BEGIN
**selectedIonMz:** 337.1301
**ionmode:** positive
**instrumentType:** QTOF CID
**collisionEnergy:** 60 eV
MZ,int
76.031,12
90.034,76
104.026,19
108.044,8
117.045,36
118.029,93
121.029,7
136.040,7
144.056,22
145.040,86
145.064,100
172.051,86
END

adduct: [M+H]+
formula: C18H16N4O3
smiles: CCOC(=O)c1ccc(NC(=O)c2ccc(-n3cncn3)cc2)cc1
